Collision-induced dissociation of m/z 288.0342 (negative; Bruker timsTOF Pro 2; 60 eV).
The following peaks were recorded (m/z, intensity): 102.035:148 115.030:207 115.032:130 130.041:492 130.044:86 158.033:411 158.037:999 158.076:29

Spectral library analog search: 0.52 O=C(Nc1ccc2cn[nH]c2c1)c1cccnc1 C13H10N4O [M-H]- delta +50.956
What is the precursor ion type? [M-H]-
State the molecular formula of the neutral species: C14H9ClFN3O
Formula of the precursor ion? C14H8ClFN3O-
Major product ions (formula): 158.037 C8H4N3O-; 130.041 C7H4N3-; 115.030 C7H3N2-
Please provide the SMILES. n1cc2ccc(NC(=O)c3c(F)cccc3Cl)cc2[nH]1
